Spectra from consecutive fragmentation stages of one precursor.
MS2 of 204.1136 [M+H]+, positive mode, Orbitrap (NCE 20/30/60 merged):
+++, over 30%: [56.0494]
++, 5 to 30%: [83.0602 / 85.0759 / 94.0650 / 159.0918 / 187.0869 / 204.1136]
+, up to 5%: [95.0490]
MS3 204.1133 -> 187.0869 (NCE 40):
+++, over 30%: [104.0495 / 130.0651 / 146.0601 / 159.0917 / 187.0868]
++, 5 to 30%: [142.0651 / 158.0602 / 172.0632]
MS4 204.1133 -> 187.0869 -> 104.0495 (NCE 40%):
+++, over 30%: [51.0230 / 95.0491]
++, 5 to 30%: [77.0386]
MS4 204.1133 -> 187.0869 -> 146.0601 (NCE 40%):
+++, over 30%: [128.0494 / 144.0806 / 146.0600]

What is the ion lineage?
C11H14N3O+ -(H3N)-> C11H11N2O+ -(C2H3N)-> C9H8NO+
1. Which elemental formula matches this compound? C11H13N3O
2. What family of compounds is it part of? Pyrazoles
3. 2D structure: Cc1c(N)c(=O)n(-c2ccccc2)n1C
4. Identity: 4-Aminoantipyrine
